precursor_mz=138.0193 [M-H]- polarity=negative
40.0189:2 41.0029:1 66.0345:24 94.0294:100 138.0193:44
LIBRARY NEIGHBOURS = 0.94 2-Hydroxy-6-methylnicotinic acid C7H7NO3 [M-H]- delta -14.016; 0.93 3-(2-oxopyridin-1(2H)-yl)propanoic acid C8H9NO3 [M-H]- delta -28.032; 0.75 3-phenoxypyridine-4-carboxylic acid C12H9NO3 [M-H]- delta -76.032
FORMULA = C6H5NO3
FRAGMENTS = 94.0294 C5H4NO-; 66.0345 C4H4N-
NAME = 3-HYDROXYPICOLINIC ACID
SMILES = c1(O)cccnc1C(=O)O
INSTRUMENT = Orbitrap ID-X
COLLISION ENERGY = stepped or merged NCE 20/30/60
